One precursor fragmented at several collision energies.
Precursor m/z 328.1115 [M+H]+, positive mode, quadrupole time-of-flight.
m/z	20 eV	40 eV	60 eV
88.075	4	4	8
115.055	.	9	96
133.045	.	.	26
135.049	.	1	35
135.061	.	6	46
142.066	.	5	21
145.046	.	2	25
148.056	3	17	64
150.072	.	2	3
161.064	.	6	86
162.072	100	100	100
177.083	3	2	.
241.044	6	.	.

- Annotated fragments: 162.072 C10H9FN+, 148.056 C9H7FN+, 145.046 C10H6F+, 133.045 C9H6F+
- Anyone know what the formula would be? C14H18FN3O3S
- Putative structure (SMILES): O=S(=O)(NCCc1c[nH]c2cc(F)ccc12)N1CCOCC1
